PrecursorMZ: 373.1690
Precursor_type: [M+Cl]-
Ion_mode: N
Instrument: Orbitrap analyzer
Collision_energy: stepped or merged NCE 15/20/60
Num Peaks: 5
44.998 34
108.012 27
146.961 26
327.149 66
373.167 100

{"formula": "C21H26N2O2", "smiles": "Cc1ccccc1CCC(=O)NC(c1cccnc1)C1CCOCC1"}
